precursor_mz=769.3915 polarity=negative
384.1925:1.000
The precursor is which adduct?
[2M-H]-
Write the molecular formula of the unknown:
C21H27N3O4
Exercise: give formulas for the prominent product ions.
384.1925 C21H26N3O4-
Which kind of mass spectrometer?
Bruker timsTOF Pro 2
Energy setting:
20 eV
Collision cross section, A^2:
280.0
